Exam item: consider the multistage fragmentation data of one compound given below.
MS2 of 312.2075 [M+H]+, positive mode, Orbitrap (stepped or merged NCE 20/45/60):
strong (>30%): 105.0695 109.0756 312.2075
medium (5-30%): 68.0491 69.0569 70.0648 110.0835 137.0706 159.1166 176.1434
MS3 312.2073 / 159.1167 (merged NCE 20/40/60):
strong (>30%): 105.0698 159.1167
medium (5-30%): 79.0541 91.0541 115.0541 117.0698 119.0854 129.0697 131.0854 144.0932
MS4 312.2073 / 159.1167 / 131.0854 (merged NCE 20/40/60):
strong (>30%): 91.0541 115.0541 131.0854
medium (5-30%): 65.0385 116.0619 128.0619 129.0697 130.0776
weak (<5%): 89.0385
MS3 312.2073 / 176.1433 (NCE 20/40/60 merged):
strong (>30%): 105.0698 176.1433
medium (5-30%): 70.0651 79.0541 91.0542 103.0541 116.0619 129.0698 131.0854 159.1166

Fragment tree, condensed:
C19H26N3O+, minus C7H11N3O gives C12H15+, minus C2H4 gives C10H11+
C19H26N3O+, minus C7H8N2O gives C12H18N+
{"formula": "C19H25N3O", "name": "2-(3,5-dimethyl-1H-pyrazol-4-yl)-1-{2-[(2-methylphenyl)methyl]pyrrolidin-1-yl}ethan-1-one", "smiles": "Cc1ccccc1CC1CCCN1C(=O)Cc1c(C)n[nH]c1C"}
